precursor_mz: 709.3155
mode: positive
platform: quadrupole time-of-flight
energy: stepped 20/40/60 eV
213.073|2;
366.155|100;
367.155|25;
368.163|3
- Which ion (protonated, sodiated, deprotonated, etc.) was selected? [2M+Na]+
- Neutral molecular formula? C17H21N5O3
- What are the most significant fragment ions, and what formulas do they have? 366.155 C17H21N5NaO3+
